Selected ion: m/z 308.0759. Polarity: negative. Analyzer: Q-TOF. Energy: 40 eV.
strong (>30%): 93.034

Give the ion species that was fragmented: [M-H]-
Neutral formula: C15H16FNO3S
Interpreted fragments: 93.034 C6H5O-
Which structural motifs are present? sulfonamide; benzene ring; aryl fluoride
What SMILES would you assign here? Cc1ccc(F)cc1S(=O)(=O)NCCOc1ccccc1
